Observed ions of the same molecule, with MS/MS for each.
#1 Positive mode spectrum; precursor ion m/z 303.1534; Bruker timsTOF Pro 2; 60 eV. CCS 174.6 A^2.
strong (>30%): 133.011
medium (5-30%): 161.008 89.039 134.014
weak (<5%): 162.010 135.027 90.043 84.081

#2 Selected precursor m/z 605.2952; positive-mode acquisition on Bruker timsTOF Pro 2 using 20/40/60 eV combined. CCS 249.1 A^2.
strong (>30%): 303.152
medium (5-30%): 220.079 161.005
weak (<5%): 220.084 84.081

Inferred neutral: 302.1461 from 303.1534 as [M+H]+, 302.1440 from 605.2952 as [2M+H]+
Molecular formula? C17H22N2OS
Which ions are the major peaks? from the [M+H]+ precursor, 133.011 C8H5S+
What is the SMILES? CCCN(C(=O)c1ccc2sccc2c1)C1CCNCC1
